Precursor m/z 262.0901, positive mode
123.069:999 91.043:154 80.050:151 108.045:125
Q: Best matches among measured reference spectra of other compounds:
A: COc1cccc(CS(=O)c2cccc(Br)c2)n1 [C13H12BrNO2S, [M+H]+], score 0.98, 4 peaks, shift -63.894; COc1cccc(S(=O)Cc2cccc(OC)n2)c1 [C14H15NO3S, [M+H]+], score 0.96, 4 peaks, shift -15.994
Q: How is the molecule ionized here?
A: [M+H]+
Q: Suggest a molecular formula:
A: C14H15NO2S
Q: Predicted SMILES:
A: COc1cccc(CS(=O)c2ccc(C)cc2)n1
Q: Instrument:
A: Bruker timsTOF Pro 2
Q: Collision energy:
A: 20/40/60 eV combined
Q: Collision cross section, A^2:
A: 153.9
